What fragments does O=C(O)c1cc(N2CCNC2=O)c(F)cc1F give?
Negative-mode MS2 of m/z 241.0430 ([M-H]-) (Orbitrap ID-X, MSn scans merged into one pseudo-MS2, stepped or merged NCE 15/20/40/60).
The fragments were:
|peak_mz|int|ion|
|---|---|---|
|41.998|100|CNO-|
|87.011|5||
|157.041|10|C9H5N2O-|
|177.047|31|C9H6FN2O-|
|197.052|77|C9H7F2N2O-|
